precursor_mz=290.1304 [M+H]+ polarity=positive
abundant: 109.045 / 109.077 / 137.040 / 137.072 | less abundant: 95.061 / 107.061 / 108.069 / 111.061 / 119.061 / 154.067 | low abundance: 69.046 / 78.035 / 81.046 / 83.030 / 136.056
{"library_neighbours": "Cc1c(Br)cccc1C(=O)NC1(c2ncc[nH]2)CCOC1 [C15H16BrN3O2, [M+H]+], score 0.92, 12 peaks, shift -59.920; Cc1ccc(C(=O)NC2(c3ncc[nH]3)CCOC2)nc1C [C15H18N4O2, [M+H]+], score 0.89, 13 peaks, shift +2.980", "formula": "C15H16FN3O2", "diagnostic_ions": "109.045 = fluorobenzyl", "smiles": "Cc1c(F)cccc1C(=O)NC1(c2ncc[nH]2)CCOC1", "instrument": "Bruker timsTOF Pro 2", "collision_energy": "40 eV", "ccs": "166.0"}
